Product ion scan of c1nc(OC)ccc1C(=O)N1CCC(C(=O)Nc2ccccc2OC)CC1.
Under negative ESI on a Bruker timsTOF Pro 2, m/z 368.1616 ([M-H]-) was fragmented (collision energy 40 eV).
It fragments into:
# mass rel_int
76.019 46
107.038 695
108.046 542
122.064 77
134.025 999
151.050 138
174.092 38
245.094 30
CCS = 197.1
